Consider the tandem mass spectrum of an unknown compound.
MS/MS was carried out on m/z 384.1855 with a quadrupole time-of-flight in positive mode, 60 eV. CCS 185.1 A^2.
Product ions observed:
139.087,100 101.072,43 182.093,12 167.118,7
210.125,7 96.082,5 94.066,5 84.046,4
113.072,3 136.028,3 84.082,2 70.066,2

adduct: [M+H]+
formula: C17H23F2N5O3
smiles: O=C(Nc1cccnc1OCC(F)F)N1CCC(N2CCCNC2=O)CC1
